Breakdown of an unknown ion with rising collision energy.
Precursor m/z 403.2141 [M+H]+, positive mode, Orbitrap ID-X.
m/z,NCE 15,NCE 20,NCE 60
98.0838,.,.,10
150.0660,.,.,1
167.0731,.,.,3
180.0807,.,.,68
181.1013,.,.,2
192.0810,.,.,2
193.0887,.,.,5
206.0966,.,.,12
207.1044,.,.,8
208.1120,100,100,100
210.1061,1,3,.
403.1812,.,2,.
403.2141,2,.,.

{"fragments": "208.1120 C15H14N+; 206.0966 C15H12N+; 180.0807 C13H10N+", "formula": "C24H26N4O2", "smiles": "O1CCCn2nc(C(=O)N(CC)C(c3cccnc3)c3ccc4c(c3)CCC4)cc21"}
